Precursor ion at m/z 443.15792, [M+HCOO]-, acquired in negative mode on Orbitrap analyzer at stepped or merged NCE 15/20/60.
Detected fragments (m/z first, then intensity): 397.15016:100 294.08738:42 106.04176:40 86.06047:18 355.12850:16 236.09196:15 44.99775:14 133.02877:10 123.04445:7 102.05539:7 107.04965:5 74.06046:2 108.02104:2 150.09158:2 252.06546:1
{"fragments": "397.15016 C20H21N4O5-; 294.08738 C16H12N3O3-; 236.09196 C12H14NO4-; 107.04965 C7H7O-; 102.05539 C4H8NO2-; 86.06047 C4H8NO-; 44.99775 CHO2-", "formula": "C20H22N4O5", "smiles": "CN(C)C(=O)COC(=O)Cc1ccc(OC(=O)c2ccc(N=C(N)N)cc2)cc1", "name": "Camostat Mesilate"}
